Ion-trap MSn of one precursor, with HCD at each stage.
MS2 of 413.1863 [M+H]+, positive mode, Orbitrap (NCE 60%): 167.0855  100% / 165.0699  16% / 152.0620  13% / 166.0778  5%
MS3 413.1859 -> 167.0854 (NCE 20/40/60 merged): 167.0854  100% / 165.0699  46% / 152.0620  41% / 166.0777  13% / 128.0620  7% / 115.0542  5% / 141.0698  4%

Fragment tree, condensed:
C26H25N2O3+ -(C13H14N2O3)-> C13H11+
- Formula: C26H24N2O3
- Can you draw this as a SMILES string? O=C1OC2(CCN(C(=O)NC(c3ccccc3)c3ccccc3)CC2)c2ccccc21
